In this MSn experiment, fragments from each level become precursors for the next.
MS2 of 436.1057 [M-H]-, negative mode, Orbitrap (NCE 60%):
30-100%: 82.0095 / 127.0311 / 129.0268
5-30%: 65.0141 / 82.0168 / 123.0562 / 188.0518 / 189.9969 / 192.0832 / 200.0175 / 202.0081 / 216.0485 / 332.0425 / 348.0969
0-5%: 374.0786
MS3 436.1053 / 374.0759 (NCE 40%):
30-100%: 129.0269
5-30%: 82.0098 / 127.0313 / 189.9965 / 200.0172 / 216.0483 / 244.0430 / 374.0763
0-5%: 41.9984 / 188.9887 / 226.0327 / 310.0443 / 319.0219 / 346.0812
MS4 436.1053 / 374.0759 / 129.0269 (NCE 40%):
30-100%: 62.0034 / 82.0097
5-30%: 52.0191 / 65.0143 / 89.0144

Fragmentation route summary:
C19H17F3N5O2S-, minus CH3FN2 gives C18H14F2N3O2S-, minus C13H11NO2S gives C5H3F2N2-
1. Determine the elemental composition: C19H18F3N5O2S
2. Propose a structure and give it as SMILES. CC1OCC2(c3cc(NC(=O)c4cnc(C(F)F)cn4)ccc3F)N=C(N)SCC12
3. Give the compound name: Elenbecestat
